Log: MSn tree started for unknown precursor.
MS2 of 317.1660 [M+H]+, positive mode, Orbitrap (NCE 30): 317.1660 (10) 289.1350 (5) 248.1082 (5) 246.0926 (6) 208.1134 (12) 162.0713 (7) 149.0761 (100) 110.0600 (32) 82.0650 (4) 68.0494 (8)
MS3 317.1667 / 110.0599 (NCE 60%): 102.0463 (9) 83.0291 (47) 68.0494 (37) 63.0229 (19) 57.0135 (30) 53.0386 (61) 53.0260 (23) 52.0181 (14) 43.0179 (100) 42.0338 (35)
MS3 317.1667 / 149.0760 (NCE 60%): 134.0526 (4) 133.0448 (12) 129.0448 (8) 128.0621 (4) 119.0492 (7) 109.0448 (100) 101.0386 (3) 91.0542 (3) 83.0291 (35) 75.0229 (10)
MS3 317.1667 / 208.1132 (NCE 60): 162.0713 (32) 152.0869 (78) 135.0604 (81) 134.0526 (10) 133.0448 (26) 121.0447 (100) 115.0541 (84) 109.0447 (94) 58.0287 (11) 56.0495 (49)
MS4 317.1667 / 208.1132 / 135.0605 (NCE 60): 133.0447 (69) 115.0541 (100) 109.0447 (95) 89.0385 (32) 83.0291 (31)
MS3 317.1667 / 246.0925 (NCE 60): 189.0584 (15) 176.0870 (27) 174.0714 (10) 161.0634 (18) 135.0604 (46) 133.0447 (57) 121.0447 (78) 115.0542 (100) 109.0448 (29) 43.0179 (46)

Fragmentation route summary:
C18H22FN2O2+, minus C12H14FNO gives C6H8NO+
C18H22FN2O2+, minus C8H12N2O2 gives C10H10F+
C18H22FN2O2+, minus C6H7NO gives C12H15FNO+, minus C3H7NO gives C9H8F+
- What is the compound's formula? C18H21FN2O2
- SMILES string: Cc1noc(C)c1CN(C)C(=O)C1(c2cccc(F)c2)CCC1
